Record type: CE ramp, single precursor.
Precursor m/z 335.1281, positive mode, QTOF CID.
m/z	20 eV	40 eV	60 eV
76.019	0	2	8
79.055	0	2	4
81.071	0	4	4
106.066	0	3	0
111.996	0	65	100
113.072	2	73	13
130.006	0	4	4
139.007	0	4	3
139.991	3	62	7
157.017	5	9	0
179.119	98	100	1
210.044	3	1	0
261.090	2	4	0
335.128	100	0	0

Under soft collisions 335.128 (C16H20ClN4O2+) leads; under hard collisions 111.996 (C5H3ClN+) leads.
Which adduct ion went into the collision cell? [M+H]+. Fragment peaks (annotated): 179.119 C10H15N2O+, 139.991 C6H3ClNO+, 113.072 C5H9N2O+, 111.996 C5H3ClN+. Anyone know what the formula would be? C16H19ClN4O2. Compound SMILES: CCc1nnc(CC2CCC(NC(=O)c3ncccc3Cl)C2)o1.
